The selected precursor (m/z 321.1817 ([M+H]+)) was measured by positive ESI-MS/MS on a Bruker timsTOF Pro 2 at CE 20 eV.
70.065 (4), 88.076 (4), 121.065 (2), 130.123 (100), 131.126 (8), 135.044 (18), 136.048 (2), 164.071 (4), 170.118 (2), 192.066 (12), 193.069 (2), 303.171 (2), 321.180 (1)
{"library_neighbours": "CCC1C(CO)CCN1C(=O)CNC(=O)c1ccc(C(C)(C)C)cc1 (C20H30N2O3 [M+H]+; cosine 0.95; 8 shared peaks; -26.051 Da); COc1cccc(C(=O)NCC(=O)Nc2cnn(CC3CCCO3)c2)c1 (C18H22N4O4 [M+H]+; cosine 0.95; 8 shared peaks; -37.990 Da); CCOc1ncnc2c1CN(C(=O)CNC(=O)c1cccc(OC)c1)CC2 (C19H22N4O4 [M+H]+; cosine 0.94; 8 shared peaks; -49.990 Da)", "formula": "C17H24N2O4", "precursor_ion": "C17H25N2O4+", "rdbe": "7", "smiles": "COc1cccc(C(=O)NCC(=O)N2CCC(OC(C)C)C2)c1"}
